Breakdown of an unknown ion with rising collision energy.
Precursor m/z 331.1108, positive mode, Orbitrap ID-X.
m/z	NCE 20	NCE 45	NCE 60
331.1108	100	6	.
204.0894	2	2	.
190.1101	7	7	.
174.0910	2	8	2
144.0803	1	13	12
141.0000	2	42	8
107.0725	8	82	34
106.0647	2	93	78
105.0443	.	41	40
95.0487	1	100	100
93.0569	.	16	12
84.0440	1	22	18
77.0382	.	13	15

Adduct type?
[M+H]+
For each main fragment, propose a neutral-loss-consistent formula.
144.0803 C10H10N+; 141.0000 C6H5O2S+; 107.0725 C7H9N+; 106.0647 C7H8N+; 93.0569 C6H7N+; 84.0440 C4H6NO+; 77.0382 C6H5+
Formula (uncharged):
C17H18N2O3S
Best-matching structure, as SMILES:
O=C1CC(CNS(=O)(=O)c2ccccc2)CN1c1ccccc1
